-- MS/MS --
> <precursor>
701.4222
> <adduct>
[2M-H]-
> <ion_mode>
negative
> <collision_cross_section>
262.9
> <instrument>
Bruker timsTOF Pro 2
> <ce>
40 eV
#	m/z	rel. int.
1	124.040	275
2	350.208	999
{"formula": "C18H29N3O4", "groups": "amide; tertiary amine; pyridine; morpholine", "smiles": "Cc1cc(O)cc(=O)n1CCC(=O)NCC(C(C)C)N1CCOCC1"}
